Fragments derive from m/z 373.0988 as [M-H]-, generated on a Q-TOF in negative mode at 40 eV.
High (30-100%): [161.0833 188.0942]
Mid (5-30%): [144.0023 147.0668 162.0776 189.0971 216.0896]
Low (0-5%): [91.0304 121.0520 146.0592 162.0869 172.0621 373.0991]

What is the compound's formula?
C17H16ClFN6O
Compound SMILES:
Cc1nc(NC2CCN(c3ccc(F)c(Cl)c3)C2=O)c2cnn(C)c2n1
